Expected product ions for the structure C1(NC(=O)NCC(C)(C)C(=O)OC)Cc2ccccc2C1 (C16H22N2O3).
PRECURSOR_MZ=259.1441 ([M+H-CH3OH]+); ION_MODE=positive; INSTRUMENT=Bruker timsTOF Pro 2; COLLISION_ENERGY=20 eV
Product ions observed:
{"mzs": [72.0819, 100.0757, 117.0704, 126.0563, 143.0817, 144.0778, 189.0998, 231.1491, 259.1444],
 "intensities": [52, 80, 100, 2, 44, 10, 4, 70, 90]}
CCS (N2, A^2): 158.8
